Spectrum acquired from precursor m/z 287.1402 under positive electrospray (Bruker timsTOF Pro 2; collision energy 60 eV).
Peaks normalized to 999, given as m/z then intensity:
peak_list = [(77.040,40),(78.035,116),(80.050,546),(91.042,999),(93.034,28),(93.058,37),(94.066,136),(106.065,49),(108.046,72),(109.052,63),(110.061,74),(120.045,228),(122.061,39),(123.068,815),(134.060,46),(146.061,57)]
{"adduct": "[M+H]+", "formula": "C16H18N2O3", "smiles": "COc1cc(CN2CC(CO)Oc3ccccc32)ccn1", "name": "{4-[(2-methoxypyridin-4-yl)methyl]-3,4-dihydro-2H-1,4-benzoxazin-2-yl}methanol"}
